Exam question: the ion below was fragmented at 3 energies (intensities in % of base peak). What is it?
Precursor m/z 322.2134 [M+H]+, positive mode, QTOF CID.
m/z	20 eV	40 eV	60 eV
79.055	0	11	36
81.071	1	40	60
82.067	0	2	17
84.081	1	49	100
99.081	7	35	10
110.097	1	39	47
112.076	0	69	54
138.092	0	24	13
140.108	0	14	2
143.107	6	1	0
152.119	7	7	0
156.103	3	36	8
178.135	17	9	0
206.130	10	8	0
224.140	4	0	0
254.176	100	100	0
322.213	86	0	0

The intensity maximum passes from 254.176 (C14H24NO3+) at low energy to 84.081 (C5H10N+) at high energy.
Formula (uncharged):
C17H27N3O3
2D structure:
CC(OCC1CCCCO1)C(=O)N1CCCC1Cn1cccn1
Which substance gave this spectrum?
2-[(oxan-2-yl)methoxy]-1-{2-[(1H-pyrazol-1-yl)methyl]pyrrolidin-1-yl}propan-1-one
